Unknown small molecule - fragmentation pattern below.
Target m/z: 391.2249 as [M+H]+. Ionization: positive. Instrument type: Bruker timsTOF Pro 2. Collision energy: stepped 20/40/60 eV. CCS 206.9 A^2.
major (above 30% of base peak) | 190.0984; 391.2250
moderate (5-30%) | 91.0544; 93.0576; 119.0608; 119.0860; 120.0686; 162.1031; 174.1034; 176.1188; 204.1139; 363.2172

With [M+H]+ as the ion type, we get M = 391.2249 - 1.0073 = 390.2176.
There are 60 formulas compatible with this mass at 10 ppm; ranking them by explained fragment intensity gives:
C19H27FN6O2 -0.8 ppm, 94%
C22H26N6O +2.1 ppm, 94%
C20H31N4O2P -2.2 ppm, 94%
C21H31ClN4O -2.6 ppm, 94%
C14H28ClFN10 +1.3 ppm, 84%
Candidate C22H26N6O preferred (+2.1 ppm, RDBE 13); candidates such as C19H27FN6O2 achieve the same coverage only with more heteroatom kinds.
Reading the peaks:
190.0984 C10H12N3O+, loss of C12H15N3
174.1034 C10H12N3+, loss of C12H15N3O
162.1031 C9H12N3+, loss of C13H15N3O
120.0686 C7H8N2+, loss of C15H19N4O
119.0860 C9H11+, loss of C13H16N6O
119.0608 C7H7N2+, loss of C15H20N4O
91.0544 C7H7+, loss of C15H20N6O; benzyl/tropylium
Fragment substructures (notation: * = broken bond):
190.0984 *C(=O)Nc1cnccc1N1CCCC1
174.1034 *c1ccc(Cn2nnc(*)c2C)cc1
162.1031 *Nc1cnccc1N1CCCC1
119.0860 *Cc1ccc(CC)cc1
Record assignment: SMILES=CCc1ccc(Cn2nnc(C(=O)Nc3cnccc3N3CCCC3)c2C)cc1; formula=C22H26N6O
